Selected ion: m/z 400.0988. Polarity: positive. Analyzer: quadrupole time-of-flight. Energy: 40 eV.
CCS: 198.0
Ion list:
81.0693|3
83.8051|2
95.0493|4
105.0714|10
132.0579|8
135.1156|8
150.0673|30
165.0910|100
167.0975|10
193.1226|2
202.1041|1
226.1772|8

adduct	[M+H]+
formula	C18H22ClNO5S
smiles	CCOc1ccc(Cl)cc1S(=O)(=O)NCCc1ccc(OC)c(OC)c1
name	5-chloro-N-[2-(3,4-dimethoxyphenyl)ethyl]-2-ethoxybenzene-1-sulfonamide
